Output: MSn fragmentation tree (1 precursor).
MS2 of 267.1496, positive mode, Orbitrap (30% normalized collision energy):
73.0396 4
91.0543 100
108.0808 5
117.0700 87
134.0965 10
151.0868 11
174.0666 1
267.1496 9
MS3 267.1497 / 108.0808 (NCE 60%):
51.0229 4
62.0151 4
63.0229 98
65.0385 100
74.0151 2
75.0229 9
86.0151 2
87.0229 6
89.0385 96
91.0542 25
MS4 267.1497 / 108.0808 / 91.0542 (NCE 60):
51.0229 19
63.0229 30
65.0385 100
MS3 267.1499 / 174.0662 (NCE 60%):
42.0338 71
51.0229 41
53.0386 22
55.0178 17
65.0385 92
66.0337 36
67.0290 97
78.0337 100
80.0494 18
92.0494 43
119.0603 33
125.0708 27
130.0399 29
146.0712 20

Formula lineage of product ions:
C17H19N2O+, minus C10H9NO gives C7H10N+, minus H3N gives C7H7+
Question: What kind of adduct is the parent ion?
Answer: [M+H]+
Question: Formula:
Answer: C17H18N2O
Question: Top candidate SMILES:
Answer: O=C(NCc1ccccc1)NC1Cc2ccccc2C1
Question: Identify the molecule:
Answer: 1-benzyl-3-(2,3-dihydro-1H-inden-2-yl)urea
